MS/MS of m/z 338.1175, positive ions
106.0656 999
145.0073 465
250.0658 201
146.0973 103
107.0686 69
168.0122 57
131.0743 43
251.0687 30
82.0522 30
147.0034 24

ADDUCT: [M+H]+
NEUTRAL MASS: 337.1096
CANDIDATE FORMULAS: C10H22F2NO7P (+0.1 ppm), C15H19N3O4S (+1.8 ppm), C10H14F3N7O3 (-2.4 ppm), C12H23ClF3NO2S (+3.6 ppm), C11H15N9O2S (+9.7 ppm); 68 CHNOPSFCl formulas within 10 ppm
FORMULA: C15H19N3O4S
PRECURSOR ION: C15H20N3O4S+
FRAGMENTS: 250.0658 C11H12N3O2S+; 168.0122 C7H6NO2S+; 146.0973 C10H12N+; 145.0073 C4H5N2O2S+; 106.0656 C7H8N+
SMILES: CCC(Cc1ccc(NS(=O)(=O)c2cn[nH]c2C)cc1)C(=O)O
INSTRUMENT: Bruker timsTOF Pro 2
COLLISION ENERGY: 40 eV
CCS: 173.3
